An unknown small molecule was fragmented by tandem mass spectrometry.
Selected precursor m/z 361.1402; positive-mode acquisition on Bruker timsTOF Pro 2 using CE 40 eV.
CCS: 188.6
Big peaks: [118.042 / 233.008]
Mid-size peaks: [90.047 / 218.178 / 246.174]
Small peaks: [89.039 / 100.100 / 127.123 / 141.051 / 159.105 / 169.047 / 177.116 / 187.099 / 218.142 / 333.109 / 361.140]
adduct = [M+H]+
formula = C16H22F2N2O3S
name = 4-(difluoromethanesulfonylmethyl)-N-propyl-N-(pyrrolidin-3-yl)benzamide
smiles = CCCN(C(=O)c1ccc(CS(=O)(=O)C(F)F)cc1)C1CCNC1
